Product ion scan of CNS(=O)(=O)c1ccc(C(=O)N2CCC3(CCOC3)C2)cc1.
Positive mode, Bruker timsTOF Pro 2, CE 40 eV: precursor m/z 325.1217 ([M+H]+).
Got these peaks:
79.055 / 3
106.066 / 5
121.029 / 14
134.061 / 71
198.023 / 100
325.123 / 3
Ion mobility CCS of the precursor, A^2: 182.3
